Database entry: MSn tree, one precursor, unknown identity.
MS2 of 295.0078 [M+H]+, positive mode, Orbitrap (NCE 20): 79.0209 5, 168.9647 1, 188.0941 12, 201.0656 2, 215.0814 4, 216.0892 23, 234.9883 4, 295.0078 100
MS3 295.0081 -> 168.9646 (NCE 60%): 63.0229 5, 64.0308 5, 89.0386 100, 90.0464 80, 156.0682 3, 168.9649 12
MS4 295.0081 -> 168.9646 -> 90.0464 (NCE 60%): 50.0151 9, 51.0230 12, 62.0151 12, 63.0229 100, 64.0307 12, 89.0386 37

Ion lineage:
C12H12BrN2O2+ -(C5H6N2O2)-> C7H6Br+ -(Br)-> C7H6+
Top-ranked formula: C12H11BrN2O2. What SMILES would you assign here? c1cn(C)c(=O)c(Oc2ccc(Br)c(C)c2)n1.
